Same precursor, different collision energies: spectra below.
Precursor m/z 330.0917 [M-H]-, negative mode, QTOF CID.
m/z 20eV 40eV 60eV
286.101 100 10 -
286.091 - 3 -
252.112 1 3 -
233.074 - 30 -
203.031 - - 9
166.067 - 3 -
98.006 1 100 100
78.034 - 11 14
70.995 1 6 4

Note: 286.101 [C15H16N3OS-] is the top peak at low CE, replaced by 98.006 [C4H4NS-] once the energy is high.
Formula: C16H17N3O3S
Smiles: Cc1csc(C2(NC(=O)c3cccc(C(=O)O)n3)CCCC2)n1
